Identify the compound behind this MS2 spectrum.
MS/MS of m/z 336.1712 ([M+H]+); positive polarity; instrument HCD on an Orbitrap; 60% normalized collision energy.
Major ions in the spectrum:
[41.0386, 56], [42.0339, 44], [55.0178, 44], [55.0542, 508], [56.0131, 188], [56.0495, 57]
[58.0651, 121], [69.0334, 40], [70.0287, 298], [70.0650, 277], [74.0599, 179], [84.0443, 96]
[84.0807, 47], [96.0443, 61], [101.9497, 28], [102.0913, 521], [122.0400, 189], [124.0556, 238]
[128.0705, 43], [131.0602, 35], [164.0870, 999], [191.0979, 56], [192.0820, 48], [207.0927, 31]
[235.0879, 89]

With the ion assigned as [M+H]+, the free molecule has mass 336.1712 - 1.0073 = 335.1639.
20 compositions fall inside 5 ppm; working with C17H22FN3O3 (-1.8 ppm; RDBE 8).
Assigned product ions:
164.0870 C10H11FN+, loss of C7H12N2O3
124.0556 C7H7FN+, loss of C10H16N2O3
122.0400 C7H5FN+, loss of C10H18N2O3
102.0913 C5H12NO+, loss of C12H11FN2O2
70.0650 C4H8N+, loss of C13H15FN2O3
70.0287 C3H4NO+, loss of C14H19FN2O2
55.0542 C4H7+, loss of C13H16FN3O3
Verdict: Fc1ccccc1N1CCCC(NC(=O)N2CCCOCC2)C1=O (formula C17H22FN3O3).
